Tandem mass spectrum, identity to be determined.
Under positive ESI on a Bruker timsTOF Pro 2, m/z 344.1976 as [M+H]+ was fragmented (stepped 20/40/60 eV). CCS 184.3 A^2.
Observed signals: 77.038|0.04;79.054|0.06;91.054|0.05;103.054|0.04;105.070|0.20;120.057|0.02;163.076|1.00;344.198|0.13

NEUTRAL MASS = 343.1896
FRAGMENTS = 163.076 C10H11O2+, 105.070 C8H9+, 103.054 C8H7+, 91.054 C7H7+, 79.054 C6H7+, 77.038 C6H5+
FORMULA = C19H25N3O3
RDBE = 9
SMILES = COc1c(C)cc(C(=O)NC2CCC(Cc3nnc(C)o3)C2)cc1C
